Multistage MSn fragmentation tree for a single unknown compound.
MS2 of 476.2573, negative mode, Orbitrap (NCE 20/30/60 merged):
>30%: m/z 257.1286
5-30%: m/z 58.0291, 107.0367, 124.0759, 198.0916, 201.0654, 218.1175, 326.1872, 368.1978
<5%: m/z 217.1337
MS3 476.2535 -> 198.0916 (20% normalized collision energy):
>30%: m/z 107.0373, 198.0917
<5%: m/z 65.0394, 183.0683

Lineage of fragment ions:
C28H34N3O4- -(C15H22N2O3)-> C13H12NO-
- Determine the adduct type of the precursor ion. [M-H]-
- Determine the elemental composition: C28H35N3O4
- Which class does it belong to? Benzenoids > Benzene and substituted derivatives > Benzoic acids and derivatives
- Can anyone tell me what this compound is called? 1-ACETYL-N-BENZYL-4-(N-CYCLOPENTYL4-METHOXYBENZAMIDO)PIPERIDINE-4-CARBOXAMIDE
- Can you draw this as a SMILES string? COc1ccc(C(=O)N(C2CCCC2)C2(C(=O)NCc3ccccc3)CCN(C(C)=O)CC2)cc1
